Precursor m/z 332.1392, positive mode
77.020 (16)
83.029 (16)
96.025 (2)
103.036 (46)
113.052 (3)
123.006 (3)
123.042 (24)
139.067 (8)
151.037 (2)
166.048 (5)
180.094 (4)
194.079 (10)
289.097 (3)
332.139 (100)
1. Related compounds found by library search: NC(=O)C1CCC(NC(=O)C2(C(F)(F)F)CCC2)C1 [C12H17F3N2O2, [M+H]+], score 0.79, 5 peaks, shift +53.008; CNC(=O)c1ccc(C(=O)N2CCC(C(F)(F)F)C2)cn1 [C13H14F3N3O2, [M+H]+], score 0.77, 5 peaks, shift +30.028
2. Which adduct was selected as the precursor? [M+H]+
3. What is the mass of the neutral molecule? 331.1308
4. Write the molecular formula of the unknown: C15H17F4N3O
5. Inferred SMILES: O=C(N1CCN(c2ccc(F)cn2)CC1)C1(C(F)(F)F)CCC1
6. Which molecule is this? 1-(5-fluoropyridin-2-yl)-4-[1-(trifluoromethyl)cyclobutanecarbonyl]piperazine
7. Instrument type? Bruker timsTOF Pro 2
8. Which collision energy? stepped 20/40/60 eV
9. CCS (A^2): 162.7
